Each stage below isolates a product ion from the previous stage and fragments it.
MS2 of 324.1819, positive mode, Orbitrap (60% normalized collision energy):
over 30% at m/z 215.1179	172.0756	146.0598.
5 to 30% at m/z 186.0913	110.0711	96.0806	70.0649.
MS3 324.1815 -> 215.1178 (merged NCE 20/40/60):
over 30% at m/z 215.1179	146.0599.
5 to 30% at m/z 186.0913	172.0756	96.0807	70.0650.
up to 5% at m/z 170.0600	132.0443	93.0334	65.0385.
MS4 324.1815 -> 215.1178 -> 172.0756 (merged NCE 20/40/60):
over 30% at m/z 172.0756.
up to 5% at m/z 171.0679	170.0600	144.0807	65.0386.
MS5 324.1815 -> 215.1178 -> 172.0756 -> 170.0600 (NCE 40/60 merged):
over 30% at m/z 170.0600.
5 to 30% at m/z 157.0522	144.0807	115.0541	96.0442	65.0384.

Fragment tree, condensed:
C18H22N5O+ -(C5H7N3)-> C13H15N2O+ -(C2H5N)-> C11H10NO+ -(H2)-> C11H8NO+
How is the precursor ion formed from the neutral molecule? [M+H]+. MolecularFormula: C18H21N5O. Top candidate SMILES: n1nc(CN2CCCC(c3nc4ccccc4o3)C2)n2c1CCC2.
